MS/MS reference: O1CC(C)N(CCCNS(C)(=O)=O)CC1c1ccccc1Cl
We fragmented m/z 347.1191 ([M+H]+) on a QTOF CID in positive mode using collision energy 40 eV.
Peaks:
Peak: 85.0770 / 3 (C4H9N2+)
Peak: 103.0555 / 7 (C8H7+)
Peak: 108.0121 / 54 (C2H6NO2S+)
Peak: 118.0662 / 4 (C8H8N+)
Peak: 130.0654 / 3 (C9H8N+)
Peak: 132.0816 / 5 (C9H10N+)
Peak: 136.0433 / 21 (C4H10NO2S+)
Peak: 139.0318 / 100
Peak: 153.0347 / 4
Peak: 154.0426 / 20 (C8H9ClN+)
Peak: 166.0424 / 16 (C9H9ClN+)
Peak: 168.0580 / 70 (C9H11ClN+)
Peak: 180.0585 / 7 (C10H11ClN+)
Peak: 194.0736 / 12 (C11H13ClN+)
Peak: 210.0925 / 3
Peak: 212.0846 / 8 (C11H15ClNO+)
Peak: 226.1001 / 14 (C12H17ClNO+)
Peak: 288.0709 / 8
Peak: 289.0784 / 37 (C12H18ClN2O2S+)
Peak: 347.1198 / 10 (C15H24ClN2O3S+)
